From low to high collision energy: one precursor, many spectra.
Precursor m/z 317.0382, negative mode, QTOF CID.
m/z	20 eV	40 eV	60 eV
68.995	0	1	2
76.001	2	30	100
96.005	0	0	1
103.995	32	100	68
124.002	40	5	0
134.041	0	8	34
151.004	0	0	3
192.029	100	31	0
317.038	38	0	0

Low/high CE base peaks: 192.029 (C10H7FNS-) / 76.001 (C2F2N-).
1. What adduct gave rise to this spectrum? [M-H]-
2. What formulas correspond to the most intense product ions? 192.029 C10H7FNS-; 124.002 C3HF3NO-; 103.995 C3F2NO-; 76.001 C2F2N-
3. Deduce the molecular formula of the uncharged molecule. C13H10F4N2OS
4. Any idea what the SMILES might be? O=C(NCC(F)(F)F)c1cnc(Cc2ccc(F)cc2)s1
5. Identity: 2-[(4-fluorophenyl)methyl]-N-(2,2,2-trifluoroethyl)-1,3-thiazole-5-carboxamide
